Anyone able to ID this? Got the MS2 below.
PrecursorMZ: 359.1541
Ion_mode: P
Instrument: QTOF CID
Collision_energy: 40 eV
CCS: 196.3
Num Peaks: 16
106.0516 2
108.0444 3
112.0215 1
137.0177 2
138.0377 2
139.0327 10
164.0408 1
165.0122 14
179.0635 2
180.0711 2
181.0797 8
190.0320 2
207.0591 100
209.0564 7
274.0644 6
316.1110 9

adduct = [M+H]+
formula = C18H22N4O2S
groups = amide; primary amine; benzene ring; thiophene; pyrazole
smiles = c1c(C(=O)Nc2ccc(OCCN)cc2)sc2c1c(C(C)C)nn2C
